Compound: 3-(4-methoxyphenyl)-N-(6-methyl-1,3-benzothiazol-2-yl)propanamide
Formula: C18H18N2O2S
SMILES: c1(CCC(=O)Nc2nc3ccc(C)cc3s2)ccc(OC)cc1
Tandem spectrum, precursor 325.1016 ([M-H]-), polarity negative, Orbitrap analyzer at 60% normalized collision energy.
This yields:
strong (>30%): 162.025 [C8H6N2S-] 163.032 [C8H7N2S-]
medium (5-30%): 119.049 [C8H7O-] 136.022 [C7H6NS-] 266.063 [C16H12NOS-]
